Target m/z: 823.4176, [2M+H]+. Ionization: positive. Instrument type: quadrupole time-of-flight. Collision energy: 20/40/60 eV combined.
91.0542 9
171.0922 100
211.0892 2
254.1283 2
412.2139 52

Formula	C25H25N5O
Fragments	412.2139 C25H26N5O+; 171.0922 C11H11N2+; 91.0542 C7H7+
Smiles	CN(Cc1cnn(Cc2ccccc2)c1)C(=O)c1cc(C2CC2)nn1-c1ccccc1
